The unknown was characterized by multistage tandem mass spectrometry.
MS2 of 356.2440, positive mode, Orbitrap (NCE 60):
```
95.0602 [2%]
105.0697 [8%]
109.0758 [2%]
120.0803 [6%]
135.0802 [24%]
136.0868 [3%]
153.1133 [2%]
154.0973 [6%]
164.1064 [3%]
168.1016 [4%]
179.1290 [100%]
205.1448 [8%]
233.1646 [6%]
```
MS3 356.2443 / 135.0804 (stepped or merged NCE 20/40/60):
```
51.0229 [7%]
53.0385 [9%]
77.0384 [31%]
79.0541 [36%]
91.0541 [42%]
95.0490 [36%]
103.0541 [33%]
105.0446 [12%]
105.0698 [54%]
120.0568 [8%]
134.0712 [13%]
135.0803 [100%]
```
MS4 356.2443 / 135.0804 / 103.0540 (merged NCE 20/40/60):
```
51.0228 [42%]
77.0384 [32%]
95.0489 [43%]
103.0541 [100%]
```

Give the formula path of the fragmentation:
C20H30N5O+, minus C11H19N5 gives C9H11O+, minus CH4O gives C8H7+
{"adduct": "[M+H]+", "formula": "C20H29N5O", "smiles": "COc1ccc(CCN2CCN(c3nc(C)cc(N(C)C)n3)CC2)cc1"}
